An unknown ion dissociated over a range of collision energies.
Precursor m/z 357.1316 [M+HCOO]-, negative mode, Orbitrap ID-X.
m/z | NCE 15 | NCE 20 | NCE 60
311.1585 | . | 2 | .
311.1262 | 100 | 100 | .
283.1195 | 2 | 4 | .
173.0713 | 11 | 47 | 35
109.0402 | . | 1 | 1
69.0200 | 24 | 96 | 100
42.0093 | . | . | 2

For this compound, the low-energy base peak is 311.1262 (C15H15N6O2-) and the high-energy base peak is 69.0200 (CHN4-).
Which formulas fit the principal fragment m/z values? 311.1262 C15H15N6O2-, 173.0713 C10H9N2O-, 69.0200 CHN4-
MolecularFormula: C15H16N6O2
Please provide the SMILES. Cc1cc(=O)[nH]c2cc(NC(=O)CCCn3cnnn3)ccc12
